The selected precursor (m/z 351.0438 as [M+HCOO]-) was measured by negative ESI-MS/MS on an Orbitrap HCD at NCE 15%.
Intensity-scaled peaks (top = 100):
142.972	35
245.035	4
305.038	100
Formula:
C12H11ClN6S
Give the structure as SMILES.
Clc1ccc(SCCNc2ccc3nnnn3n2)cc1
